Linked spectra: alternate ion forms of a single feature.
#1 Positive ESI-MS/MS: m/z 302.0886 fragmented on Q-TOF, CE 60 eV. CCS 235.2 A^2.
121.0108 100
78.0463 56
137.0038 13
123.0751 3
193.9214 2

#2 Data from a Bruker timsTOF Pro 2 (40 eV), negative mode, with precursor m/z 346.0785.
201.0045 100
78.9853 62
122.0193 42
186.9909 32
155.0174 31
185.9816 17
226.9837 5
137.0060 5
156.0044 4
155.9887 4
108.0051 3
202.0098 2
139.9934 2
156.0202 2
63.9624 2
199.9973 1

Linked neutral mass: 301.0813 from 302.0886 as [M+H]+, 301.0803 from 346.0785 as [M+HCOO]-
Formula: C13H19NO3S2
Fragments: from the [M+H]+ precursor, 121.0108 C7H5S+; 78.0463 C6H6+
Smiles: CC(C)CNC(=O)CSc1ccc(S(C)(=O)=O)cc1
